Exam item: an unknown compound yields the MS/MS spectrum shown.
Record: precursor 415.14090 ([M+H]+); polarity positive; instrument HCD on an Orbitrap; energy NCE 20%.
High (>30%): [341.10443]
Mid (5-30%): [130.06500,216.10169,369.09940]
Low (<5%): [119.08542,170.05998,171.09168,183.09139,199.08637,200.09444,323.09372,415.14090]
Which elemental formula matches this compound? C22H23ClN2O4. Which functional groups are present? ester; amide; benzene ring; indole; aryl chloride. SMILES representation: CCOC(=O)C(Cc1c[nH]c2ccccc12)NC(=O)COc1ccc(Cl)c(C)c1.
